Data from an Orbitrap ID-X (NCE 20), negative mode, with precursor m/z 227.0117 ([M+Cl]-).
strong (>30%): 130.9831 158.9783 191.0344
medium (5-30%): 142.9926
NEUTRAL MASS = 192.0423
FORMULA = C10H8O4
NEUTRAL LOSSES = ClH (hydrogen chloride) to 191.0344
CLASS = Phenylpropanoids and polyketides > Coumarins and derivatives > Hydroxycoumarins
SMILES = Cc1cc(=O)oc2cc(O)c(O)cc12
NAME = 4-Methylesculetin
